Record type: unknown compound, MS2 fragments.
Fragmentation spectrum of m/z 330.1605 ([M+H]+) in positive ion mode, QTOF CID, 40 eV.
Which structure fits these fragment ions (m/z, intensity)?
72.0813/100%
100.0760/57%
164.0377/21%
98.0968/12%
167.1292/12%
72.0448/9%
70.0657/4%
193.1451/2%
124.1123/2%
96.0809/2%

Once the [M+H]+ adduct is accounted for, M = 330.1605 - 1.0073 = 329.1532 Da.
A 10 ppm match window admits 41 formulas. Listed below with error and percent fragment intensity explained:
C13H21ClFN7 +0.4 ppm, 100%
C21H19N3O +1.2 ppm, 100%
C13H23N5O3S +3.2 ppm, 100%
C14H16FN9 +5.9 ppm, 100%
Candidates C13H23N5O3S and C21H19N3O share identical fragment coverage; final call C13H23N5O3S (+3.2 ppm, RDBE 5).
Diagnostic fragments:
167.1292 C8H15N4+, loss of C5H9NO3S
164.0377 C5H10NO3S+, loss of C8H14N4
100.0760 C5H10NO+, loss of C8H14N4O2S
98.0968 C6H12N+, loss of C7H12N4O3S
72.0813 C4H10N+, loss of C9H14N4O3S
72.0448 C3H6NO+, loss of C10H18N4O2S
70.0657 C4H8N+, loss of C9H16N4O3S
Cleavage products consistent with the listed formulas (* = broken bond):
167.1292 *N1CCCC(Cn2cncn2)C1
164.0377 *S(=O)(=O)C(C)C(=O)N(C)C
100.0760 *C(C)C(=O)N(C)C
98.0968 *CC1CCCN(*)C1
The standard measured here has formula C13H23N5O3S and structure CC(C(=O)N(C)C)S(=O)(=O)N1CCCC(Cn2cncn2)C1.
